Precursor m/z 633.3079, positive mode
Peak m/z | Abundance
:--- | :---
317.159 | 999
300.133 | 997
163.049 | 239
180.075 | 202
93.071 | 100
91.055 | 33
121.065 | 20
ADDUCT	[2M+H]+
FORMULA	C14H19F3N4O
SMILES	Cn1nc(CNC(=O)C2CC3CC(N)C3C2)cc1C(F)(F)F
INSTRUMENT	Bruker timsTOF Pro 2
COLLISION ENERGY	20/40/60 eV combined
CCS	245.3
